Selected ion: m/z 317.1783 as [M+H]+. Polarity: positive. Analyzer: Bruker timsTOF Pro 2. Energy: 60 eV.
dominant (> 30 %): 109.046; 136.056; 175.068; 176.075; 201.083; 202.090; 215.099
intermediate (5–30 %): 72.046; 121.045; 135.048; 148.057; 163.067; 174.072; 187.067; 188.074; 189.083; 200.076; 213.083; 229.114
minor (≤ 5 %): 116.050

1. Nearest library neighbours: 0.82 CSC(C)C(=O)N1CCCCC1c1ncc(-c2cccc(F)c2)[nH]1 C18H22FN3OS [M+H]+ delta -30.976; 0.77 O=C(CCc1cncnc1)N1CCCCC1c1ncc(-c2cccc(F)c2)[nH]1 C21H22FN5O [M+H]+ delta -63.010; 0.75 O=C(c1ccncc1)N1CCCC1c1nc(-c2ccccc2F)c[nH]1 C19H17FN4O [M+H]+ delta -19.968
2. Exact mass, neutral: 316.1699
3. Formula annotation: C17H21FN4O
4. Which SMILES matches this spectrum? c1ccc(F)cc1-c1c[nH]c(C2CCCCN2C(=O)N(C)C)n1
